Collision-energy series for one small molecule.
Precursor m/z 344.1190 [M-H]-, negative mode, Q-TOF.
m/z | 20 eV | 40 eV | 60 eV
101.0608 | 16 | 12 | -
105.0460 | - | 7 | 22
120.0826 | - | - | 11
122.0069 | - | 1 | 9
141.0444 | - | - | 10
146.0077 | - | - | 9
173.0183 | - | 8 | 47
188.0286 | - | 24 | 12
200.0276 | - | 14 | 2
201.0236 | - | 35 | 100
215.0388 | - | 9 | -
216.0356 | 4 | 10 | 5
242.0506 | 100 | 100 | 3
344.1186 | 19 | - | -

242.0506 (C11H8N5S-) is most intense at low collision energy but is overtaken by 201.0236 (C9H5N4S-) at high collision energy.
Empirical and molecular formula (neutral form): C16H19N5O2S
Output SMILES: CCOC(=O)C(C)C(C)Nc1ccc2nnc(-c3ccsc3)n2n1
Which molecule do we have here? ethyl 2-methyl-3-{[3-(thiophen-3-yl)-[1,2,4]triazolo[4,3-b]pyridazin-6-yl]amino}butanoate
